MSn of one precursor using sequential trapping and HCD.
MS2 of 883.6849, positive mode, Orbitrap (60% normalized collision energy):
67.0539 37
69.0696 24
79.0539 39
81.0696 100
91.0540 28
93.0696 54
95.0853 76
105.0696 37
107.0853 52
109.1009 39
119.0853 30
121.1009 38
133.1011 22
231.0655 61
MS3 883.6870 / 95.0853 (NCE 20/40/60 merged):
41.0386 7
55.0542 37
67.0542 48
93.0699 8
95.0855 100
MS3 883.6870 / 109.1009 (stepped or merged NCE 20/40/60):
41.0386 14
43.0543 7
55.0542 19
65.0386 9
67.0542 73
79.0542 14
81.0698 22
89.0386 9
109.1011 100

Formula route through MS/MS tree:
C51H95O11+, minus C43H82O11 gives C8H13+
adduct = [M+H]+
formula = C51H94O11
smiles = CC(=CCCC(C)=CCCC(C)=CCOC1OC(CO)C(O)C(O)C1O)CCCC(C)(O)CCCC(C)(O)CCCC(C)(O)CCCC(C)(O)CCCC(C)(O)CCC=C(C)C
